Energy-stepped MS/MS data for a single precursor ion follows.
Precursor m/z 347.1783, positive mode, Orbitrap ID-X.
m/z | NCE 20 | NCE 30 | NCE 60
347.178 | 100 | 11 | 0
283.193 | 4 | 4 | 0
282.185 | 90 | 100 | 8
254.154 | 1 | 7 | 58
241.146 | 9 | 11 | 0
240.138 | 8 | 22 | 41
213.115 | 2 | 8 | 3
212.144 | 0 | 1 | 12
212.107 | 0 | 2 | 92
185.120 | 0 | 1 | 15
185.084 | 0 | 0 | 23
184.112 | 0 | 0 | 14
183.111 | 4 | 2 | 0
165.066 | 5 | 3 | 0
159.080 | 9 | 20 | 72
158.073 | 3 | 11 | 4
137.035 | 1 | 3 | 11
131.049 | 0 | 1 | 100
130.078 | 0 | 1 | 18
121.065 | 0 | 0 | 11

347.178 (C19H27N2O2S+) dominates at low energy and 131.049 (C9H7O+) at high energy.
ADDUCT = [M+H]+
FRAGMENTS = 282.185 C19H24NO+; 254.154 C17H20NO+; 241.146 C16H19NO+; 240.138 C16H18NO+; 212.144 C15H18N+; 212.107 C14H14NO+; 185.120 C13H15N+; 185.084 C12H11NO+
FORMULA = C19H26N2O2S
SMILES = N=S1(=O)CCCC2(CCCN2C(=O)c2cccc(C3CCC3)c2)C1
